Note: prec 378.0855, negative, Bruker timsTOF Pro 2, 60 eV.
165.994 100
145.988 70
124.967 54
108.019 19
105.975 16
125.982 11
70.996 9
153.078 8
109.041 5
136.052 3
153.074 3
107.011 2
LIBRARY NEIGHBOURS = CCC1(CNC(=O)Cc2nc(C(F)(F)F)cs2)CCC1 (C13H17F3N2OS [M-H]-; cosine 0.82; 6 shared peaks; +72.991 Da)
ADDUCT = [M+HCOO]-
NEUTRAL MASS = 333.0871
FORMULA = C12H14F3N5OS
FRAGMENTS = 165.994 C5H3F3NS-, 145.988 C5H2F2NS-, 108.019 C4H2N3O-
RDBE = 7
SMILES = CCn1cc(NC(=O)NCCc2nc(C(F)(F)F)cs2)cn1
